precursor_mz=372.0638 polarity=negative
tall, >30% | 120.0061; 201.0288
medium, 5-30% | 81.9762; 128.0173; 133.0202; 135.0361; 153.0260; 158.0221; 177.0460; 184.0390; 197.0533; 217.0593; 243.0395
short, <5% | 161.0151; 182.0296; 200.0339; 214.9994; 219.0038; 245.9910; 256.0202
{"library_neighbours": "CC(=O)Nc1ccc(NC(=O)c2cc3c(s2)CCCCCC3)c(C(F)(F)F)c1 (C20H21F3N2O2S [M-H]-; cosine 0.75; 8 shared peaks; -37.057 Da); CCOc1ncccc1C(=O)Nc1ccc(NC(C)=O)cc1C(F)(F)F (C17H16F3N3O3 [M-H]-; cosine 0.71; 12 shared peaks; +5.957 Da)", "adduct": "[M-H]-", "candidate_formulas": "C15H14F3N3O3S (+0.7 ppm), C13H16F5N3S2 (+1.3 ppm), C13H22ClFNO4PS (+8.3 ppm), C10H18ClF5N3O2P (-9.3 ppm); 146 CHNOPSFCl formulas within 10 ppm", "formula": "C15H14F3N3O3S", "fragments": "201.0288 C8H4F3N2O-, 197.0533 C9H7F2N2O-, 153.0260 C7H3F2N2-, 128.0173 C5H6NOS-, 81.9762 C3NS-", "smiles": "COCc1nc(C(=O)Nc2ccc(NC(C)=O)cc2C(F)(F)F)cs1", "instrument": "Bruker timsTOF Pro 2", "collision_energy": "60 eV", "ccs": "186.2"}
